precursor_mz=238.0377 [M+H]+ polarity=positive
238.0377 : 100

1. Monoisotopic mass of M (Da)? 237.0305
2. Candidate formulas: C10H8ClN3O2 (-0.3 ppm), C7H12Cl2F3N (+2.3 ppm), C6H9FN3O4P (-4.4 ppm); 10 CHNOPSFCl formulas within 5 ppm
3. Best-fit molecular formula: C10H8ClN3O2
4. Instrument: Orbitrap ID-X
5. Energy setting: 20% (normalized)
